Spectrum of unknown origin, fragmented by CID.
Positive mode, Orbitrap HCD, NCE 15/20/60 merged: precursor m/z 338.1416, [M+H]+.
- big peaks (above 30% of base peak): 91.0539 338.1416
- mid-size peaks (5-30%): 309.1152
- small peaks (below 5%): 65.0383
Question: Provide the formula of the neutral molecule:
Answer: C20H20ClN3
Question: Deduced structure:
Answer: c12c(c(-c3ccc(Cl)cc3)nn1Cc1ccccc1)CCNCC2
